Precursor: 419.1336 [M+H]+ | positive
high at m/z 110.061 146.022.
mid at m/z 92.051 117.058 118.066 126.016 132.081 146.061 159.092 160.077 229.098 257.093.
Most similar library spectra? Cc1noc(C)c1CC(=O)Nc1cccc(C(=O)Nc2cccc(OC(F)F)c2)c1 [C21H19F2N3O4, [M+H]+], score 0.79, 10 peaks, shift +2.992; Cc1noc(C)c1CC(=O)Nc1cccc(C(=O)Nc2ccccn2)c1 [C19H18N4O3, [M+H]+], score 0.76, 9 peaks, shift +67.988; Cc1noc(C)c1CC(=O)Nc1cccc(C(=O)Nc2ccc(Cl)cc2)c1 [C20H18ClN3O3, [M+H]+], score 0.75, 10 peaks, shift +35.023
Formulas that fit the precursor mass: C15H26ClF6O2P (0.0 ppm), C20H17F3N4O3 (+2.5 ppm), C15H15F5N8O (-6.2 ppm), C18H27Cl2F3O3 (-6.2 ppm); 216 CHNOPSFCl formulas within 10 ppm
Suggest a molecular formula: C20H17F3N4O3
Structural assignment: c1c(C(F)(F)F)ccnc1NC(=O)c1cccc(NC(=O)Cc2c(C)noc2C)c1
Name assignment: 3-[2-(3,5-dimethyl-1,2-oxazol-4-yl)acetamido]-N-[4-(trifluoromethyl)pyridin-2-yl]benzamide
MS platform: Bruker timsTOF Pro 2
CE: 60 eV
Collision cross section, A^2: 191.0
